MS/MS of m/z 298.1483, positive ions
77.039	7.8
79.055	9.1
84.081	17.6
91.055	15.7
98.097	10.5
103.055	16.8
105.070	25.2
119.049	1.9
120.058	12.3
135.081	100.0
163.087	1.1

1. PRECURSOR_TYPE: [M+H]+
2. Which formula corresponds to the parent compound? C15H23NO3S
3. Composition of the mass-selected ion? C15H24NO3S+
4. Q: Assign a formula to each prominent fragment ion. 135.081 C9H11O+; 105.070 C8H9+; 84.081 C5H10N+
5. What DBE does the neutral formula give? 5
6. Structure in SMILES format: c1(C)cc(C)c(S(=O)(=O)N2CCCCC2C)cc1OC
7. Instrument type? Bruker timsTOF Pro 2
8. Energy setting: 40 eV
